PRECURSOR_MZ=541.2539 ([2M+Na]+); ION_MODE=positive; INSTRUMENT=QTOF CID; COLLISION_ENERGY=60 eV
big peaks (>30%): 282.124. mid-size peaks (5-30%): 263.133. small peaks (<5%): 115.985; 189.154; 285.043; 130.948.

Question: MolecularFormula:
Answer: C14H17N3O2
Question: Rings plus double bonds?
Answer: 8
